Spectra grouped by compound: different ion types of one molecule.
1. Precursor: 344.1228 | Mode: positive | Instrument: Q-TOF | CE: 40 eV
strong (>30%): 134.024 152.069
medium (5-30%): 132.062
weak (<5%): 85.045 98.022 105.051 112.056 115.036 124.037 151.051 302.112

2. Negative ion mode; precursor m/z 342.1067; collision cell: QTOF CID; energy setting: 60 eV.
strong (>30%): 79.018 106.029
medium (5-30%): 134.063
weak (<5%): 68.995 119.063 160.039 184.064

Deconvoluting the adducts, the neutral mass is 343.1155 from 344.1228 as [M+H]+, 343.1140 from 342.1067 as [M-H]-.
Formula	C15H16F3N3O3
Fragments	from the [M-H]- precursor, 184.064 C11H8N2O-; 106.029 C6H4NO-; 79.018 C5H3O-; 68.995 CF3-
Smiles	CC(=O)N1CC(NC(=O)c2cc(C#N)oc2C)CCC1C(F)(F)F
